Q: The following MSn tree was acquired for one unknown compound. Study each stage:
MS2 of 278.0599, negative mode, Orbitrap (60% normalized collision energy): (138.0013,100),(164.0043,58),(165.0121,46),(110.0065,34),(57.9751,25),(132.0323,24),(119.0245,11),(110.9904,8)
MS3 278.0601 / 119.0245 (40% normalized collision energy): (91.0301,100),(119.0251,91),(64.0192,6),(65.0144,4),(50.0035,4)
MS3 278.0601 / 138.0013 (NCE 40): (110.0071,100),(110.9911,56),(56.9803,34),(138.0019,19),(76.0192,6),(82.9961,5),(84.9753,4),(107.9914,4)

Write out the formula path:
C12H12N3O3S-, minus C6H8N2O2 gives C6H4NOS-
adduct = [M-H]-
formula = C12H13N3O3S
smiles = CC(C)NC(=O)Nc1nc2cc3c(cc2s1)OCO3
